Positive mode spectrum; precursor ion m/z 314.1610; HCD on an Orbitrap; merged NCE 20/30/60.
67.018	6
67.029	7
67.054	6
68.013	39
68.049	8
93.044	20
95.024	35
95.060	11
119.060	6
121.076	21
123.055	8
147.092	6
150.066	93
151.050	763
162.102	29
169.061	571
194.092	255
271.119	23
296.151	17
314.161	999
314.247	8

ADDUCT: [M+H]+
FORMULA: C16H19N5O2
FRAGMENTS: 194.092 C9H12N3O2+; 151.050 C7H7N2O2+; 150.066 C7H8N3O+; 95.024 C4H3N2O+; 68.013 C3H2NO+
GROUPS: amide, pyridine, piperazine, pyrazole
SMILES: O=C(c1cc2n(n1)CCCO2)N1CCN(c2ccccn2)CC1
